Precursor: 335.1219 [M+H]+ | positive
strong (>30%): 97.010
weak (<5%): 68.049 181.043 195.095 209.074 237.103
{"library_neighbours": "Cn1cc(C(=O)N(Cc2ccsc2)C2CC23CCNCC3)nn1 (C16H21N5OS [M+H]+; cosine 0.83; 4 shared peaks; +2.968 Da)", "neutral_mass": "334.1151", "candidate_formulas": "C17H19FN2O2S (-1.5 ppm), C18H23O2PS (-3.0 ppm), C19H23ClOS (-3.6 ppm); 36 CHNOPSFCl formulas within 5 ppm", "formula": "C17H19FN2O2S", "smiles": "O=C(COc1ccc(F)cc1)NC1CCN(Cc2ccsc2)C1", "instrument": "Orbitrap ID-X", "collision_energy": "45% (normalized)"}
